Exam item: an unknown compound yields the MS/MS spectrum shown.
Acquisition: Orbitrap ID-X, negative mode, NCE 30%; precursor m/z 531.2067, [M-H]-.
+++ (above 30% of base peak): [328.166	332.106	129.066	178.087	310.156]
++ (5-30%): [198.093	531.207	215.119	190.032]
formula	C26H33FN4O5S
smiles	Cc1ncsc1-c1ccc(CNC(=O)C2CC(O)CN2C(=O)C(NC(=O)C2(F)CC2)C(C)(C)C)c(O)c1
